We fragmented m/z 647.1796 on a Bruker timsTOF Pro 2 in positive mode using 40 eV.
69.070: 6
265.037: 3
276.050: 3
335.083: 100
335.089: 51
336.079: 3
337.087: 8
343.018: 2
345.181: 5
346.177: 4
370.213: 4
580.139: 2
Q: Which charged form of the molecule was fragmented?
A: [2M+Na]+
Q: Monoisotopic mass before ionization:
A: 312.0944
Q: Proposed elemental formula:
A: C14H17FN2O3S
Q: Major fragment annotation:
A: 69.070 C5H9+
Q: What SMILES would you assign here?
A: CC1(CO)CCCC1NS(=O)(=O)c1cccc(F)c1C#N
